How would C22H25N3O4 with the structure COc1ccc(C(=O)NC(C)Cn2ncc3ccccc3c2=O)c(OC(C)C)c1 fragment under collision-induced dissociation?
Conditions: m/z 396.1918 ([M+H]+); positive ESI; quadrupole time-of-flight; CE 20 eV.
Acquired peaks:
**+++ [above 30% of base peak]** 193.0867
**++ [5-30%]** 151.0397, 204.1140, 396.1928
**+ [below 5%]** 230.0934, 354.1461
